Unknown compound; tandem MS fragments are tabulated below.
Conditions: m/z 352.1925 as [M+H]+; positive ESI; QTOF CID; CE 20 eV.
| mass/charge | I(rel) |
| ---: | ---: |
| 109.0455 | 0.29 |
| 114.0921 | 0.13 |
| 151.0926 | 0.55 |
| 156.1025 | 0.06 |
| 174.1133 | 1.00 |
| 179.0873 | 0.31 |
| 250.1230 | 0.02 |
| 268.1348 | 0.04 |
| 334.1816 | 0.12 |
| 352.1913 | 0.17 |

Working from [M+H]+: M = 352.1925 - 1.0073 = 351.1852 Da.
Mass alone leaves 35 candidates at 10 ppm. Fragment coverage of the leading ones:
C19H26FNO4 +1.8 ppm, 98%
C13H27FN5O3P +4.8 ppm, 87%
C12H23F2N7O3 +6.2 ppm, 88%
Result: C19H26FNO4 explains the most MS/MS signal at +1.8 ppm, RDBE 7.
Working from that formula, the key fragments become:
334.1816 C19H25FNO3+, loss of water (H2O)
179.0873 C11H12FO+, loss of C8H15NO3
174.1133 C8H16NO3+, loss of C11H11FO
156.1025 C8H14NO2+, loss of C11H13FO2
151.0926 C10H12F+, loss of C9H15NO4
114.0921 C6H12NO+, loss of C13H15FO3
109.0455 C7H6F+, loss of C12H21NO4; fluorobenzyl
Annotation: CC(CCc1ccccc1F)C(=O)N(CCC(=O)O)C1CCOCC1, C19H26FNO4
